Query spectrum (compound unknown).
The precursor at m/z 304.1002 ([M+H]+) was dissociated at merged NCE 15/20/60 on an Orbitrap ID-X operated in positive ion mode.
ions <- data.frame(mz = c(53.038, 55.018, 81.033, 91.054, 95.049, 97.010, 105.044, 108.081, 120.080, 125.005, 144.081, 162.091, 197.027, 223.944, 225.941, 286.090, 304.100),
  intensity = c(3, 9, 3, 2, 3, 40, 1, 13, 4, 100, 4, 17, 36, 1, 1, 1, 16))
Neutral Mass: 303.0929
Precursor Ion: C16H18NO3S+
Fragments: 197.027 C9H9O3S+, 125.005 C6H5OS+, 97.010 C5H5S+
Formula: C16H17NO3S
Rdbe: 9
Groups: amide; benzene ring
Smiles: Cc1ccccc1NC(=O)CCS(=O)(=O)c1ccccc1
Name: 3-(benzenesulfonyl)-N-(2-methylphenyl)propanamide
